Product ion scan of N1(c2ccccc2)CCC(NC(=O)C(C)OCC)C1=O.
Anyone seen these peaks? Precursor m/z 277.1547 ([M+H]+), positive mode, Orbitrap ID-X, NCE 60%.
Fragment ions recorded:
44.0495(3) = C2H6N+
45.0335(91) = C2H5O+
70.0650(9) = C4H8N+
72.0807(2) = C4H10N+
73.0647(7) = C4H9O+
104.0494(6) = C7H6N+
106.0650(100) = C7H8N+
120.0807(2) = C8H10N+
132.0445(2) = C8H6NO+
132.0808(7) = C9H10N+
160.0758(7) = C10H10NO+
